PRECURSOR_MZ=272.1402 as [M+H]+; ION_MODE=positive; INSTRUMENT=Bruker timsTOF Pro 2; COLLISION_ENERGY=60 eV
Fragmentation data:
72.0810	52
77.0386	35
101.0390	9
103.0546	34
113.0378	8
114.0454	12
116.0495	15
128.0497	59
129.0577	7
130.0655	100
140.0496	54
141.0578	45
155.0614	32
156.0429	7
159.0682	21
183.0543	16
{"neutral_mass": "271.1321", "precursor_ion": "C15H18N3O2+", "fragments": "141.0578 C10H7N+, 140.0496 C10H6N+, 130.0655 C9H8N+, 128.0497 C9H6N+, 72.0810 C4H10N+", "diagnostic_ions": "77.0386 = phenyl", "formula": "C15H17N3O2", "rdbe": "9", "groups": "urea; benzene ring; pyridine", "smiles": "CN(C(=O)NCc1cc(=O)[nH]c2ccccc12)C1CC1"}
